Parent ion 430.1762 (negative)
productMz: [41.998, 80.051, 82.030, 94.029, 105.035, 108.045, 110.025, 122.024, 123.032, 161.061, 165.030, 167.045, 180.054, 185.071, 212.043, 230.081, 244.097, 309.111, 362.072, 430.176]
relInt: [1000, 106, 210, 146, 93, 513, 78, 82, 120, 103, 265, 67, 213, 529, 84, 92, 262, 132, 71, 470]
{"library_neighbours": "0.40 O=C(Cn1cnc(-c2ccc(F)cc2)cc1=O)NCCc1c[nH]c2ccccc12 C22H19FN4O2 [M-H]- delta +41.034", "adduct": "[M-H]-", "neutral_mass": "431.1845", "formula": "C25H25N3O4", "precursor_ion": "C25H24N3O4-", "fragments": "185.071 C11H9N2O-; 108.045 C6H6NO-; 41.998 CNO-", "smiles": "COc1cccc(COc2cn(C)c(C(=O)NCCc3c[nH]c4ccccc34)cc2=O)c1", "instrument": "Orbitrap ID-X, MSn scans merged into one pseudo-MS2", "collision_energy": "NCE 20/30/40/60 merged"}
